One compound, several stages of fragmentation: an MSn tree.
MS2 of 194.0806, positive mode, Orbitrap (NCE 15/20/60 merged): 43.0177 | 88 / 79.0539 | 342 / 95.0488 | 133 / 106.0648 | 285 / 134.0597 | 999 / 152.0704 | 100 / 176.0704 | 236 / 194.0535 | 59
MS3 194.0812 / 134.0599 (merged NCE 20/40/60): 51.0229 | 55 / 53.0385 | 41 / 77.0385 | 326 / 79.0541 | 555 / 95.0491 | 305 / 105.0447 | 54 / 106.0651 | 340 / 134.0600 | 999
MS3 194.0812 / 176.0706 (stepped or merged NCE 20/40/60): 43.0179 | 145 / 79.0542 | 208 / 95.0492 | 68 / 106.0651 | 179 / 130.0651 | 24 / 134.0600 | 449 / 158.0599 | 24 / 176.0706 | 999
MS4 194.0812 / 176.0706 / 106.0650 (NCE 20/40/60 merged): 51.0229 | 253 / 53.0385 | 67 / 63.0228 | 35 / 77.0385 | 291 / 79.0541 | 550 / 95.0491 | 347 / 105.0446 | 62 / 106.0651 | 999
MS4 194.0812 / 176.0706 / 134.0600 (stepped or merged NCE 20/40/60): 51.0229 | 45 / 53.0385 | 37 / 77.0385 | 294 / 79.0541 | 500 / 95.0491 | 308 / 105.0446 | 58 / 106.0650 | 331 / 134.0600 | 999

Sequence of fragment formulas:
C10H12NO3+, minus C2H4O2 gives C8H8NO+
C10H12NO3+, minus H2O gives C10H10NO2+, minus C3H2O2 gives C7H8N+
C10H12NO3+, minus H2O gives C10H10NO2+, minus C2H2O gives C8H8NO+
adduct: [M+H]+
formula: C10H11NO3
smiles: CC(=O)Nc1c(C)cccc1C(=O)O
name: 2-Acetamido-3-methylbenzoic acid
